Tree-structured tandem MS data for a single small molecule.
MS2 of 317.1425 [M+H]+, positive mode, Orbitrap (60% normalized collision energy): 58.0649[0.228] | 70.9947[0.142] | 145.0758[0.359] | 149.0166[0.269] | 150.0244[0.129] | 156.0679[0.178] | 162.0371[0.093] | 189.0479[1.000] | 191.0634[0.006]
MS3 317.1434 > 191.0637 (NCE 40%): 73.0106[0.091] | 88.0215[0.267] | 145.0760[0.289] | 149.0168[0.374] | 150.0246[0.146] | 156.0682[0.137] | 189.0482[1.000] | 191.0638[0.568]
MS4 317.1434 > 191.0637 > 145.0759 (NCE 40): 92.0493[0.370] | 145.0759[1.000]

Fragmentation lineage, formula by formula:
C16H21N4OS+ -(C6H10N2O)-> C10H11N2S+ -(CH2S)-> C9H9N2+
Formula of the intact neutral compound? C16H20N4OS
Putative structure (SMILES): CN1CCC(N(C)Cc2csc(Nc3ccccc3)n2)C1=O
